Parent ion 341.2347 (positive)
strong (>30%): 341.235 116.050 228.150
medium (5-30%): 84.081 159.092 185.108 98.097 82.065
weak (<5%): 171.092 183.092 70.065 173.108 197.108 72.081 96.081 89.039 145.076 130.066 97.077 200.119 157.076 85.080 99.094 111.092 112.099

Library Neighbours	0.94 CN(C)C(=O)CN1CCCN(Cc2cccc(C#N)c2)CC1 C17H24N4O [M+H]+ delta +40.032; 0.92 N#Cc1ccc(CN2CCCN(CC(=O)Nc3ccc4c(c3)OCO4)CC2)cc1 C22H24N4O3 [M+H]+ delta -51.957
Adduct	[M+H]+
Candidate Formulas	C17H29FN4O2 (-0.1 ppm), C10H29FN10S (-2.1 ppm), C20H28N4O (+3.3 ppm), C16H34ClFN2O2 (-5.5 ppm); 20 CHNOPSFCl formulas within 10 ppm
Formula	C20H28N4O
Fragments	228.150 C14H18N3+; 185.108 C12H13N2+; 171.092 C11H11N2+; 159.092 C10H11N2+; 116.050 C8H6N+; 98.097 C6H12N+; 84.081 C5H10N+; 82.065 C5H8N+
Diagnostic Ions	84.081 = tetrahydropyridinium (piperidine type)
Rdbe	9
Smiles	N#Cc1ccc(CN2CCCN(CC(=O)N3CCCCC3)CC2)cc1
Name	4-({4-[2-oxo-2-(piperidin-1-yl)ethyl]-1,4-diazepan-1-yl}methyl)benzonitrile
Instrument	Bruker timsTOF Pro 2
Collision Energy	stepped 20/40/60 eV
Ccs	187.4
